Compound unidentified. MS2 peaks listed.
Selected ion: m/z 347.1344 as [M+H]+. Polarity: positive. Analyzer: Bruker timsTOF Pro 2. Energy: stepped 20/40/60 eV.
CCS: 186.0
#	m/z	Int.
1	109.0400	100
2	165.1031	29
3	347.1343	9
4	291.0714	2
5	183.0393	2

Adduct [M+H]+ -> M = 347.1344 - 1.0073 = 346.1271 Da
We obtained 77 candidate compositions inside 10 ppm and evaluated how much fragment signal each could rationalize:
C16H18N4O5 -1.7 ppm, 100%
C17H19FN4OS +2.2 ppm, 100%
C17H14N8O -5.6 ppm, 100%
Coverage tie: C17H19FN4OS and C16H18N4O5. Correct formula C17H19FN4OS, mass error +2.2 ppm, RDBE 10.
So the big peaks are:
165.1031 C9H13N2O+, loss of C8H7FN2S
109.0400 C5H5N2O+, loss of C12H15FN2S
The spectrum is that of 1-tert-butyl-N-(5-fluoro-4-methyl-1,3-benzothiazol-2-yl)-5-methyl-1H-pyrazole-4-carboxamide, C17H19FN4OS, SMILES Cc1c(F)ccc2sc(NC(=O)c3cnn(C(C)(C)C)c3C)nc12.
